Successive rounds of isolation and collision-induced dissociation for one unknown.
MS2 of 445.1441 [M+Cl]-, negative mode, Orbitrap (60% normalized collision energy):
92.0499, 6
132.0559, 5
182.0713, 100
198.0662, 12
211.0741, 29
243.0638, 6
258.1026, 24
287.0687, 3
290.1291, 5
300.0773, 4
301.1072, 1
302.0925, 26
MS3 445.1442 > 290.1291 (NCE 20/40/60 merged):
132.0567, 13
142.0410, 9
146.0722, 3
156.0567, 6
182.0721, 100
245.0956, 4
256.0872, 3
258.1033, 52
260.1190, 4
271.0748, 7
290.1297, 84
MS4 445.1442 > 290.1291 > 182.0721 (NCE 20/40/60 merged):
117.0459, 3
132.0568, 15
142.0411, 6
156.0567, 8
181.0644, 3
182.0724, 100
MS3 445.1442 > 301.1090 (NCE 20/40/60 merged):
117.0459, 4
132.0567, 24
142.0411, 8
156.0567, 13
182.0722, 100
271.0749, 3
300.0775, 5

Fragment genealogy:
C25H22ClN4O2- -(C7H6ClNO)-> C18H16N3O- -(C7H8O)-> C11H8N3-
C25H22ClN4O2- -(C7H9ClO)-> C18H13N4O-
- Write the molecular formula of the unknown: C25H22N4O2
- SMILES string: COc1ccccc1C1C(C(=O)Nc2ccccc2)=C(C)Nc2nc3ccccc3n21
- Assigned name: 4-(2-methoxyphenyl)-2-methyl-N-phenyl-1,4-dihydropyrimido[1,2-a]benzimidazole-3-carboxamide
